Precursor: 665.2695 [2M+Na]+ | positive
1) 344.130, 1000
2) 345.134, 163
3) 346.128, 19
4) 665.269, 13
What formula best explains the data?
C17H23NO3S
Main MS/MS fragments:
344.130 C17H23NNaO3S+
MS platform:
Bruker timsTOF Pro 2
Collision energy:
20 eV
CCS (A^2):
250.2
